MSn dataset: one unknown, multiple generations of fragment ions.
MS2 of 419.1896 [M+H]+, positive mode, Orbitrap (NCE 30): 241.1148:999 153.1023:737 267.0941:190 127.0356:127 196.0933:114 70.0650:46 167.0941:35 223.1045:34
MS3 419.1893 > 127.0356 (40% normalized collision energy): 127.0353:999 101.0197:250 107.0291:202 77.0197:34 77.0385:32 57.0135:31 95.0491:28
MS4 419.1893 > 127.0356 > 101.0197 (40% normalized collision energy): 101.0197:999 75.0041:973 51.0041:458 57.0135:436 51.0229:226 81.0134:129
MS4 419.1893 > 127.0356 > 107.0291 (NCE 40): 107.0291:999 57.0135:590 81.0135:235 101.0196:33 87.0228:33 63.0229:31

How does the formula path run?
C21H25F2N4O3+ -(C14H20N4O3)-> C7H5F2+ -(C2H2)-> C5H3F2+
C21H25F2N4O3+ -(C14H20N4O3)-> C7H5F2+ -(FH)-> C7H4F+
formula: C21H24F2N4O3
smiles: O=C(NCc1noc2c1CCCC2)NC1CCCN(Cc2ccc(F)cc2F)C1=O
